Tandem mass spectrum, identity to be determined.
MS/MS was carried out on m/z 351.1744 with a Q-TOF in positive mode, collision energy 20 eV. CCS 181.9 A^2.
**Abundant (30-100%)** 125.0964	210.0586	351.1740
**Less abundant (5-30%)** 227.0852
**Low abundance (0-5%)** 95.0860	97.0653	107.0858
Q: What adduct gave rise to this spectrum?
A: [M+H]+
Q: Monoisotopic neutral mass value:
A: 350.1664
Q: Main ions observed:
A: 227.0852 C10H15N2O2S+, 210.0586 C10H12NO2S+, 125.0964 C8H13O+
Q: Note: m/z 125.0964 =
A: C8H13O+
Q: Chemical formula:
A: C18H26N2O3S
Q: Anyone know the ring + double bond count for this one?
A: 7
Q: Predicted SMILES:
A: CC1(C)C(NCc2cccc(N3CCCS3(=O)=O)c2)C2CCOC21
